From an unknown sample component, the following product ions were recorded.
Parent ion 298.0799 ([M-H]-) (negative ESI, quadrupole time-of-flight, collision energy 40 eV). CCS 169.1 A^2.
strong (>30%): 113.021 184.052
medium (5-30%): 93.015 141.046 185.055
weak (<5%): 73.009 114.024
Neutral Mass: 299.0870
Precursor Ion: C16H10F2N3O-
Fragments: 184.052 C10H6N3O-, 141.046 C9H5N2-, 113.021 C6H3F2-, 93.015 C6H2F-
Formula: C16H11F2N3O
Rdbe: 12
Groups: amide, benzene ring, imidazole, aryl fluoride
Smiles: O=C(Nc1cccc(-c2ncc[nH]2)c1)c1cccc(F)c1F
